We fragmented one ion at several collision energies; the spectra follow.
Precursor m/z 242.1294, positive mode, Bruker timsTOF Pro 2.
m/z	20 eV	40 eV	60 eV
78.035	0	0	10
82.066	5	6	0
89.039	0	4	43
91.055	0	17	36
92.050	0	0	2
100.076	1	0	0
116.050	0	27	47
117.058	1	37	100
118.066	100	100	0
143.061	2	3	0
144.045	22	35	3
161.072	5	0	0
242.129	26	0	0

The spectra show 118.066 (C8H8N+) as the strongest signal at low energy, with 117.058 (C8H7N+) taking its place at high energy.
Adduct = [M+H]+
Fragments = 144.045 C9H6NO+, 118.066 C8H8N+, 117.058 C8H7N+, 116.050 C8H6N+, 78.035 C5H4N+
Formula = C14H15N3O
Name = N-(1-cyanobutan-2-yl)indolizine-2-carboxamide
Smiles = CCC(CC#N)NC(=O)c1cc2ccccn2c1
